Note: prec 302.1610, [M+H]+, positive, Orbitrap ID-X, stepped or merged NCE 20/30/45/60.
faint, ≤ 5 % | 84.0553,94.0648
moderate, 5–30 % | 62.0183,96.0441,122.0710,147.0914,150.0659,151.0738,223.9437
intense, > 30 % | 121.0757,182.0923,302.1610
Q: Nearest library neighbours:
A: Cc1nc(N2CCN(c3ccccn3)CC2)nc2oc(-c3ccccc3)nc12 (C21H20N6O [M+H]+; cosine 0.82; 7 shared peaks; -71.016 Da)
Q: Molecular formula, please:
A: C15H19N5O2
Q: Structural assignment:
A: COCc1cc(=O)nc(N2CCN(c3ccccn3)CC2)[nH]1
